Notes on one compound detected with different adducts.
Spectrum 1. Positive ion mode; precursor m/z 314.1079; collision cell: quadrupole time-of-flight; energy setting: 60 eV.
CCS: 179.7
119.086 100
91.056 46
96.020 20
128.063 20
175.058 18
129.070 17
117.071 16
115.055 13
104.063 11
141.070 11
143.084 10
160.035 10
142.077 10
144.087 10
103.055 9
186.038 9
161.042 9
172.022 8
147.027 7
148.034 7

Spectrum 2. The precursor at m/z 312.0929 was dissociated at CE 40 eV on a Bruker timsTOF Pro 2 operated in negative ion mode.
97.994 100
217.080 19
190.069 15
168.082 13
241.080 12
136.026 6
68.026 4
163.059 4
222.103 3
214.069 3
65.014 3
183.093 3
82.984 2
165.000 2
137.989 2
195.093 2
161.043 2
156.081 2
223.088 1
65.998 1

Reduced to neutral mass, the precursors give 313.1006 from 314.1079 as [M+H]+; 313.1002 from 312.0929 as [M-H]-.
Question: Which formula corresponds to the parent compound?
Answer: C15H15N5OS
Question: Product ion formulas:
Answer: from the [M+H]+ precursor, 119.086 C9H11+, 117.071 C9H9+, 104.063 C8H8+, 96.020 C3H2N3O+, 91.056 C7H7+
Question: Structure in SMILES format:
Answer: Cc1ccc(Cc2cnc(NC(=O)c3c[nH]nn3)s2)cc1C
Question: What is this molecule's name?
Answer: N-{5-[(3,4-dimethylphenyl)methyl]-1,3-thiazol-2-yl}-1H-1,2,3-triazole-4-carboxamide
